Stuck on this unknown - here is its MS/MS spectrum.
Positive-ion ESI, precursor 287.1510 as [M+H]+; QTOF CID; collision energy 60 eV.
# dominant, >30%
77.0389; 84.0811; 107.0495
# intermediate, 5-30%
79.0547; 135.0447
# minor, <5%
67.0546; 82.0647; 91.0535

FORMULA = C15H18N4O2
SMILES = Cc1ccc(O)c(C(=O)N2CCCC(n3ccnn3)C2)c1
